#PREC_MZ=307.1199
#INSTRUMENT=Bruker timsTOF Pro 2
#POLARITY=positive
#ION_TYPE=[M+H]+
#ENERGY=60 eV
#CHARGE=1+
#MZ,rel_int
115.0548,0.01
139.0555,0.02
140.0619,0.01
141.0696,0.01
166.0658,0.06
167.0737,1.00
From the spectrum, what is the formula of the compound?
C17H14N4O2
Label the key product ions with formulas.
167.0737 C12H9N+; 166.0658 C12H8N+
Unsaturation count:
13
What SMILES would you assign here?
O=C(NC(c1ccccc1)c1ccccn1)c1ccc(=O)[nH]n1
